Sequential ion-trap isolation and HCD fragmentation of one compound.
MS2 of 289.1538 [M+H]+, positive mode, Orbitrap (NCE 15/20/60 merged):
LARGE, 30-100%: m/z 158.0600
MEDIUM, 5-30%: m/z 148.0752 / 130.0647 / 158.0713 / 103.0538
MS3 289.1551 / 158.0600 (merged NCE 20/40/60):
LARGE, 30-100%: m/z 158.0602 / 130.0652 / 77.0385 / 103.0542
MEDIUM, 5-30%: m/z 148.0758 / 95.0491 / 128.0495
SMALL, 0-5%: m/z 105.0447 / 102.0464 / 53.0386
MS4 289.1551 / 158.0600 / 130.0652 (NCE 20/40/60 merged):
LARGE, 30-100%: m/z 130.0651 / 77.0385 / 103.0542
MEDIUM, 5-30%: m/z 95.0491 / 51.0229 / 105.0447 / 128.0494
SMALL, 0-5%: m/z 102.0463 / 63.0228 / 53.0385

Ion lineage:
C16H21N2O3+, minus C6H13NO2 gives C10H8NO+, minus CO gives C9H8N+
Formula: C16H20N2O3
Class: Organic acids and derivatives / Carboxylic acids and derivatives
Smiles: CCC(C)C(NC(=O)c1ccc2c(ccn2C)c1)C(=O)O
